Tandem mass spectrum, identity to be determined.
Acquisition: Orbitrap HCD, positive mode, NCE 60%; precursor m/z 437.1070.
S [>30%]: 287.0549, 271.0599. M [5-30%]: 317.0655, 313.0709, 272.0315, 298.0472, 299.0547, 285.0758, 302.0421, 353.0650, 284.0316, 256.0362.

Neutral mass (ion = [M+H]+): 437.1070 - 1.0073 = 436.0997 Da.
Only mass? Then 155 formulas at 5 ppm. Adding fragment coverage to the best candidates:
C14H21N4O10P +0.4 ppm, 97%
C17H12N10O5 +1.2 ppm, 97%
C20H20O11 -1.9 ppm, 97%
Result: C20H20O11 (-1.9 ppm, RDBE 11). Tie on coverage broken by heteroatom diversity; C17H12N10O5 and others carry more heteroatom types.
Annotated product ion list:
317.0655 C16H13O7+, loss of C4H8O4
313.0709 C17H13O6+, loss of C3H8O5
302.0421 C15H10O7+, loss of C5H11O4
299.0547 C16H11O6+, loss of C4H10O5
298.0472 C16H10O6+, loss of C4H11O5
287.0549 C15H11O6+, loss of C5H10O5
285.0758 C16H13O5+, loss of C4H8O6
272.0315 C14H8O6+, loss of C6H13O5
271.0599 C15H11O5+, loss of C5H10O6
Annotated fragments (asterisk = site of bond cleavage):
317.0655 *C(O)C(*)c1c(O)cc2oc3cc(O)c(OC)cc3c(=O)c2c1O
302.0421 *OC(*)c1c(O)cc2oc3cc(O)c(OC)cc3c(=O)c2c1O
287.0549 *C(*)c1c(O)cc2oc3cc(O)c(OC)cc3c(=O)c2c1O
272.0315 *c1c(O)cc2oc3cc(O)c(OC)cc3c(=O)c2c1O
Identified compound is 7-O-Methylmangiferin; C20H20O11; C1(c2c(O)cc3oc4cc(O)c(OC)cc4c(=O)c3c2O)OC(CO)C(O)C(O)C1O
Biosynthetic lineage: Shikimates and Phenylpropanoids; Xanthones
